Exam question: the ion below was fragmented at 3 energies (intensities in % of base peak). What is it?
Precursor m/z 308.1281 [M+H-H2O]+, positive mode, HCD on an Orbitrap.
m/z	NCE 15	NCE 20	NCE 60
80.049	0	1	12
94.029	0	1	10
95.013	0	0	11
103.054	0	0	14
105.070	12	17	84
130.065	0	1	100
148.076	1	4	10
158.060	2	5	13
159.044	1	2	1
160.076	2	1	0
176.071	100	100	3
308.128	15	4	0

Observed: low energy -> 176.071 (C10H10NO2+) base peak; high energy -> 130.065 (C9H8N+) base peak.
{"fragments": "176.071 C10H10NO2+, 158.060 C10H8NO+, 148.076 C9H10NO+, 130.065 C9H8N+, 105.070 C8H9+, 103.054 C8H7+, 95.013 C5H3O2+, 80.049 C5H6N+", "formula": "C19H19NO4", "smiles": "Cc1cccc(CC(=O)NCC(O)c2ccc(-c3ccco3)o2)c1"}
